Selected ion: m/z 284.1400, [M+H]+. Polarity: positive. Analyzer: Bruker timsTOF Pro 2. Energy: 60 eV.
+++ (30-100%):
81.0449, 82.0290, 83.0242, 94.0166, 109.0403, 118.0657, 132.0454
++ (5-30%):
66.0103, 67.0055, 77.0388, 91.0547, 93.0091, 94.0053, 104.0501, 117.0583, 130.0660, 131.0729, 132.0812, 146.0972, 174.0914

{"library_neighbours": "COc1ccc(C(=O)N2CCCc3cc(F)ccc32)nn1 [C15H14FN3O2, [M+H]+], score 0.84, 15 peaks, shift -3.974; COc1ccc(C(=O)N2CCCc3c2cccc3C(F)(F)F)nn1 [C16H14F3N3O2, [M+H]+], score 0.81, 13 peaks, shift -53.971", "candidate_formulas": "C7H19FN7O2P (+1.9 ppm), C16H17N3O2 (+2.3 ppm), C13H21ClF3N (+4.5 ppm), C11H17F4N3O (+6.9 ppm), C11H23FNO4P (-7.6 ppm); 20 CHNOPSFCl formulas within 10 ppm", "formula": "C16H17N3O2", "diagnostic_ions": "91.0547 = benzyl/tropylium, 77.0388 = phenyl", "groups": "amide; methoxy; benzene ring", "name": "1-(6-methoxypyridazine-3-carbonyl)-2,3,4,5-tetrahydro-1H-1-benzazepine", "smiles": "COc1ccc(C(=O)N2CCCCc3ccccc32)nn1"}
